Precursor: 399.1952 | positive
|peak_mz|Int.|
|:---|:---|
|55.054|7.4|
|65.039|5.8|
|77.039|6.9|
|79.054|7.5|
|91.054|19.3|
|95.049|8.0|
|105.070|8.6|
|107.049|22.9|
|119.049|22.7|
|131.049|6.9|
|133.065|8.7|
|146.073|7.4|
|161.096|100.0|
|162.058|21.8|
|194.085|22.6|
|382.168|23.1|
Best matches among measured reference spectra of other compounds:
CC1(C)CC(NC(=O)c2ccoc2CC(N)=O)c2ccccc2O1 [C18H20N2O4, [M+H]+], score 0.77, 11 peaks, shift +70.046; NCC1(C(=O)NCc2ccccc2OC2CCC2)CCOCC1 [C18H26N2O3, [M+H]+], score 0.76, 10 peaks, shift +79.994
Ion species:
[M+NH4]+
Anyone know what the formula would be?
C19H27NO5S
Product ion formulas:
382.168 C19H28NO5S+; 194.085 C7H16NO3S+; 162.058 C6H12NO2S+; 161.096 C11H13O+; 133.065 C9H9O+; 119.049 C8H7O+; 107.049 C7H7O+; 91.054 C7H7+
What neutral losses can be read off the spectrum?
H3N (ammonia from the adduct) to 382.168
Are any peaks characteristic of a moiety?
91.054 = benzyl/tropylium
What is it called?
N-(1,1-dioxo-1lambda6-thiolan-3-yl)-N-(2-methoxyethyl)-2,2-dimethyl-3,4-dihydro-2H-1-benzopyran-4-carboxamide
Please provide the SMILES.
COCCN(C(=O)C1CC(C)(C)Oc2ccccc21)C1CCS(=O)(=O)C1
Instrument:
Orbitrap ID-X, MSn scans merged into one pseudo-MS2
Which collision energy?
merged NCE 15/20/40/60
